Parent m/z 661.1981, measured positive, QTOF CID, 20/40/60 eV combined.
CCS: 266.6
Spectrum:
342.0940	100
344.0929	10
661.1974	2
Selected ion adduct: [2M+Na]+
Neutral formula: C17H18FNO2S
